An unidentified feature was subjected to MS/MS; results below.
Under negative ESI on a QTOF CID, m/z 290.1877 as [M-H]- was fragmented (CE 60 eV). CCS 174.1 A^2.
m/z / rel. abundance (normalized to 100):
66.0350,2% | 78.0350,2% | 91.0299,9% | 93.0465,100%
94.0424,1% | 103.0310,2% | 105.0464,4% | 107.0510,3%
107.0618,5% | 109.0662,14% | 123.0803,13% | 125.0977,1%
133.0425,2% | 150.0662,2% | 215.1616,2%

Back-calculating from [M-H]-, 290.1877 + 1.0073 yields a neutral mass of 291.1950 Da.
Mass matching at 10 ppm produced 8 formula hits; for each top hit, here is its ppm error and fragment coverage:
C16H25N3O2 +1.0 ppm, 100%
C9H25N9S -1.3 ppm, 90%
C14H30NO3P -4.6 ppm, 94%
C9H22FN9O +6.3 ppm, 91%
No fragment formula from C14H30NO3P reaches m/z 150.0662, yet C16H25N3O2 explains it as C7H8N3O-.
Assigned: C16H25N3O2; ppm error +1.0; rings + double bonds 6.
Product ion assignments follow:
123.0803 C8H11O-, loss of C8H13N3O
109.0662 C7H9O-, loss of C9H15N3O
107.0618 C6H7N2-, loss of C10H17NO2
93.0465 C5H5N2-, loss of C11H19NO2
91.0299 C5H3N2-, loss of C11H21NO2
Q: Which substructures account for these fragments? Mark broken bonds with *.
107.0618 *CNc1ncccc1*
93.0465 *Nc1ncccc1*
91.0299 *Nc1ncccc1*
Answer: C16H25N3O2, CNC(=O)c1cccnc1NCC1(O)CCCC(C)(C)C1
